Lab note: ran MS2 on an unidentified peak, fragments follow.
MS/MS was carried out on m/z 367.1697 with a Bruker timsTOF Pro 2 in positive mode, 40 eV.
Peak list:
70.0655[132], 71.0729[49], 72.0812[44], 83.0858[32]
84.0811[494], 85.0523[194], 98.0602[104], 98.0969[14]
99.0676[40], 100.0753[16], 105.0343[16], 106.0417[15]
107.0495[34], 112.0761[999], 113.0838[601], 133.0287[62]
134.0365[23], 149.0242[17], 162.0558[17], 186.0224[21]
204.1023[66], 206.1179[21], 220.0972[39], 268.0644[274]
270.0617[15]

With [M+H]+ as the ion type, we get M = 367.1697 - 1.0073 = 366.1624.
Accurate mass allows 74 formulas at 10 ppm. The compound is C18H26N2O4S (+3.0 ppm, 7 rings plus double bonds).
Can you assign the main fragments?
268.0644 C12H14NO4S+, loss of C6H13N
113.0838 C6H11NO+, loss of C12H16NO3S
112.0761 C6H10NO+, loss of C12H17NO3S
98.0602 C5H8NO+, loss of C13H19NO3S
85.0523 C4H7NO+, loss of C14H20NO3S
84.0811 C5H10N+, loss of C13H17NO4S
70.0655 C4H8N+, loss of C14H19NO4S; pyrrolinium (proline/pyrrolidine immonium)
So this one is N-cyclohexyl-4-[2-oxo-2-(pyrrolidin-1-yl)ethoxy]benzene-1-sulfonamide, C18H26N2O4S, with SMILES O=C(COc1ccc(S(=O)(=O)NC2CCCCC2)cc1)N1CCCC1.
